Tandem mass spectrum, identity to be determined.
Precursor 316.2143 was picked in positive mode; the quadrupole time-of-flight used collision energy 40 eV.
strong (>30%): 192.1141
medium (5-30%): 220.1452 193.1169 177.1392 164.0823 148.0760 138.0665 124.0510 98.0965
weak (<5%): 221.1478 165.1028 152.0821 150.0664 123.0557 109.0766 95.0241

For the [M+H]+ case the neutral comes to 316.2143 - 1.0073 = 315.2070 Da.
There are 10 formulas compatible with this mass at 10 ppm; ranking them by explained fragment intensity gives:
C17H25N5O +3.5 ppm, 94%
C9H27ClFN9 +2.6 ppm, 78%
C14H26FN5O2 -0.1 ppm, 29%
C15H30N3O2P -1.7 ppm, 29%
The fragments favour C17H25N5O (+3.5 ppm; RDBE 8).
Annotated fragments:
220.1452 C12H18N3O+, loss of C5H8N2
192.1141 C10H14N3O+, loss of C7H12N2
177.1392 C11H17N2+, loss of C6H9N3O
164.0823 C8H10N3O+, loss of C9H16N2
138.0665 C6H8N3O+, loss of C11H18N2
124.0510 C5H6N3O+, loss of C12H20N2
98.0965 C6H12N+, loss of C11H14N4O
Parts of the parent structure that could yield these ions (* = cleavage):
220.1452 *CC1CCN(c2cc(OCC)ncn2)CC1
177.1392 *CCC(CC*)Cn1nc(C)cc1C
138.0665 *N(*)c1cc(OCC)ncn1
98.0965 *CC1CCN(*)CC1
Result: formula C17H25N5O, SMILES CCOc1cc(N2CCC(Cn3nc(C)cc3C)CC2)ncn1
